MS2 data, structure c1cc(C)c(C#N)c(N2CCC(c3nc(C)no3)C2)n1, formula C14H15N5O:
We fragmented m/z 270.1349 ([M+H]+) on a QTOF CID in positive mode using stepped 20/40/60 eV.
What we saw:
peak_mz    norm. int. assignment
270.1355   100.0      C14H16N5O+
146.0723   39.5       C8H8N3+
214.0985   23.2       C12H12N3O+
196.0878   21.3
117.0460   17.7       C7H5N2+
186.1036   13.3       C11H12N3+
169.0770   11.6       C11H9N2+
137.0718   9.6        C7H9N2O+
184.0878   6.4        C11H10N3+
212.0830   6.3        C12H10N3O+
90.0349    6.1        C6H4N+
171.0803   5.0
Ion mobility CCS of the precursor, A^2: 161.8
